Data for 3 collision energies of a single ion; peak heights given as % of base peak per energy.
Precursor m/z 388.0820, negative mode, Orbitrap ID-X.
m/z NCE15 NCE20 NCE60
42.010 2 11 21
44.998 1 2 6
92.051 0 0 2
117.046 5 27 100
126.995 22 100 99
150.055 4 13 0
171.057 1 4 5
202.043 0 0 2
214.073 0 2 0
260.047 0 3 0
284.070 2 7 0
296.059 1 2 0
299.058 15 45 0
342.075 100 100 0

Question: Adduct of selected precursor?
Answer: [M+HCOO]-
Question: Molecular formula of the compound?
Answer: C16H14ClN5O2
Question: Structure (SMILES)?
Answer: O=C(COc1ccc(Cl)cc1)NCc1nnnn1-c1ccccc1
